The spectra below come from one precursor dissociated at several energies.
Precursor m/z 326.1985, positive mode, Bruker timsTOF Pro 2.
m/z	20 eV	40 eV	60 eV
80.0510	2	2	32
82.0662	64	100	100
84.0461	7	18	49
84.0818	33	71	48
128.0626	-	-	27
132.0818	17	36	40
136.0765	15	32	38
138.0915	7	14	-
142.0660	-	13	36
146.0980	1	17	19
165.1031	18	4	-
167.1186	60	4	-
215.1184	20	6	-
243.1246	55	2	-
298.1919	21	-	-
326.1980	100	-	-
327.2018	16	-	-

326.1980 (C18H24N5O+) is most intense at low collision energy but is overtaken by 82.0662 (C5H8N+) at high collision energy.
adduct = [M+H]+
fragments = 243.1246 C13H15N4O+; 142.0660 C10H8N+; 132.0818 C9H10N+; 84.0818 C5H10N+; 84.0461 C4H6NO+; 82.0662 C5H8N+
formula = C18H23N5O
smiles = C1CN(C(=O)c2nnn(C3CCNCC3)c2C)Cc2ccccc21
